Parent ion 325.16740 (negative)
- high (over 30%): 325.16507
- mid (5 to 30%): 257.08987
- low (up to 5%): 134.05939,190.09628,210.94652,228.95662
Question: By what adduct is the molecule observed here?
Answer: [M-H]-
Question: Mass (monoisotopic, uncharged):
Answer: 326.1743
Question: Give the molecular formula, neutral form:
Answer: C18H22N4O2
Question: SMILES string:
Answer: Cc1cc(C(=O)N2CCC(NC(=O)c3ccccc3C)CC2)n[nH]1
Question: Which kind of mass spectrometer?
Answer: Orbitrap ID-X
Question: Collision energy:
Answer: NCE 20
